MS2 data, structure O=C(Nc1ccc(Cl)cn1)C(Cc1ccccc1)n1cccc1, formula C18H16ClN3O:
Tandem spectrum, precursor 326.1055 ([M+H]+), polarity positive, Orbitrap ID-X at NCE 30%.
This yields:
above 30% of base peak	170.0963
5-30%	91.0539 168.0807
below 5%	259.0638 129.0211 326.1063 231.0688
